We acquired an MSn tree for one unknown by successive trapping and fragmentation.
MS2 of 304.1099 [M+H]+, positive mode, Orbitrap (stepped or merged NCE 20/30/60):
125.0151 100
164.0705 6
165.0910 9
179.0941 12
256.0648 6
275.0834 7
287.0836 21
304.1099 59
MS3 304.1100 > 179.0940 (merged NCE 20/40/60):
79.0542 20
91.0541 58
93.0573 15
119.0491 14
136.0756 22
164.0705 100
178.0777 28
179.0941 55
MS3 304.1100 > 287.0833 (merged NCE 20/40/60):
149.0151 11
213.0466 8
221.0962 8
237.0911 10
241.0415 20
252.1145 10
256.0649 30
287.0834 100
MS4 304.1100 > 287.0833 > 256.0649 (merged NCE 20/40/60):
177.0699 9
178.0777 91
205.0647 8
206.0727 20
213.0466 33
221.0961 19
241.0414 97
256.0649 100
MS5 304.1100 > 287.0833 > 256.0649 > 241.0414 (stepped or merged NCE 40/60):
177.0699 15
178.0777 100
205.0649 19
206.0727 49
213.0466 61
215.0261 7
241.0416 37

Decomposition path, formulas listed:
C17H19ClNO2+ -(C7H6Cl)-> C10H13NO2+
C17H19ClNO2+ -(H3N)-> C17H16ClO2+ -(CH3O)-> C16H13ClO+ -(CH3)-> C15H10ClO+
1. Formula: C17H18ClNO2
2. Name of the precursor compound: 1-(4-chlorophenyl)-6,7-dimethoxy-1,2,3,4-tetrahydroisoquinoline
3. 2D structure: COc1cc2c(cc1OC)C(c1ccc(Cl)cc1)NCC2
